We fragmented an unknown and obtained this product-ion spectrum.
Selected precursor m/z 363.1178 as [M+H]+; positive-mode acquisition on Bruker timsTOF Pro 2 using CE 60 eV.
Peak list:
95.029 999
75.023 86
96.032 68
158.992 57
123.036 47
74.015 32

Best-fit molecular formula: C18H19FN2O3S. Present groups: amide; sulfonamide; benzene ring; pyrrolidine; aryl fluoride. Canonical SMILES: CN(C(=O)C1CCCN1S(=O)(=O)c1ccc(F)cc1)c1ccccc1.
